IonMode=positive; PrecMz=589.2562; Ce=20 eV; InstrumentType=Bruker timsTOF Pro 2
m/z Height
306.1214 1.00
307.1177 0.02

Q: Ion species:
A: [2M+Na]+
Q: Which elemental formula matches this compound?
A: C16H17N3O2
